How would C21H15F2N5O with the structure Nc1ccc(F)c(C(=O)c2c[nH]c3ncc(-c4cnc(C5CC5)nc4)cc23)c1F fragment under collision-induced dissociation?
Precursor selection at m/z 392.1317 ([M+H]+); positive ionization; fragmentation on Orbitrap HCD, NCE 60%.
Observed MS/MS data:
70.0650 10
105.0696 7
119.0853 8
126.0347 15
146.0411 11
156.0254 100 C7H4F2NO+
169.0395 5
235.0981 7 C14H11N4+
236.0697 10 C13H8N4O+
236.1058 30
237.1137 18 C14H13N4+
246.0353 5
263.0928 6 C15H11N4O+
298.0793 11
364.1010 10 C19H12F2N5O+
392.1319 48 C21H16F2N5O+
